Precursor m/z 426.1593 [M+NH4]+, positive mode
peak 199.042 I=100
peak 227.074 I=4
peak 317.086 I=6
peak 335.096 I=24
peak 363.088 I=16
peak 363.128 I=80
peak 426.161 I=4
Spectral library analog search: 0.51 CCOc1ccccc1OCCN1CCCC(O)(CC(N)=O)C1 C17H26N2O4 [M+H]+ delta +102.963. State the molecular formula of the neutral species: C20H24O7S. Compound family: Phenylpropanoids and polyketides / Phenylpropanoic acids. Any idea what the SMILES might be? O(c1ccc(CCOc2ccc(CC(OCC)C(=O)O)cc2)cc1)S(C)(=O)=O. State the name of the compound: Tesaglitazar. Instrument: Orbitrap ID-X. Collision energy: NCE 15.
